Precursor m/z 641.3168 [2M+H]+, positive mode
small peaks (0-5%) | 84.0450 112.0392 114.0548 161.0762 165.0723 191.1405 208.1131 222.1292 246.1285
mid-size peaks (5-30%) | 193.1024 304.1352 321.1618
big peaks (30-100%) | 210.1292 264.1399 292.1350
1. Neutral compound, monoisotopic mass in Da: 320.1536
2. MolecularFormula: C17H21FN2O3
3. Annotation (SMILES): COc1cccc(C2CCN(C(=O)C3CNC(=O)C3)CC2)c1F
4. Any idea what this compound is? 4-[4-(2-fluoro-3-methoxyphenyl)piperidine-1-carbonyl]pyrrolidin-2-one
5. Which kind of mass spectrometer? Bruker timsTOF Pro 2
6. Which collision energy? 60 eV
7. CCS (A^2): 240.8
